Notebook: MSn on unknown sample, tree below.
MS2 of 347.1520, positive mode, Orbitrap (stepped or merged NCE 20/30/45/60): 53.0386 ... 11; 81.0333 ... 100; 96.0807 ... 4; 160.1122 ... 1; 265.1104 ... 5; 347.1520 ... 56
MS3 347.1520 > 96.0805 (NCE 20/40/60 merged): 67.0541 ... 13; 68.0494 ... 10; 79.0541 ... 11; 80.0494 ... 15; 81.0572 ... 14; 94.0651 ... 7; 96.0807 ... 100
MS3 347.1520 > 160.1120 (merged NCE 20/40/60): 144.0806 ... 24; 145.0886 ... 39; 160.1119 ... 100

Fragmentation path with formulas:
C19H24ClN2O2+ -(C13H14ClNO2)-> C6H10N+
C19H24ClN2O2+ -(C8H10ClNO2)-> C11H14N+
- What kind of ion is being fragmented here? [M+H]+
- Formula: C19H23ClN2O2
- Which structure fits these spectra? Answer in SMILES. O=C(Cc1ccc(Cl)cc1)NCC1CCN(Cc2ccco2)CC1
